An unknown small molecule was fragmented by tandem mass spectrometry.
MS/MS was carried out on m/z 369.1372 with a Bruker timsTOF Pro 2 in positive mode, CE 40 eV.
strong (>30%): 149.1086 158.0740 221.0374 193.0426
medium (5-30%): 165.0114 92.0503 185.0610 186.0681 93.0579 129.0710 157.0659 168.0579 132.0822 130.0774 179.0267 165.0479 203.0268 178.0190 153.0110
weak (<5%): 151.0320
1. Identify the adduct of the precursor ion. [M+H]+
2. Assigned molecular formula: C21H21ClN2O2
3. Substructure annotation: amide; benzene ring; pyridine; aryl chloride
4. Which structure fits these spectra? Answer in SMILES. O=C(C1CC12CCOc1ccc(Cl)cc12)N(Cc1ccccn1)C1CC1
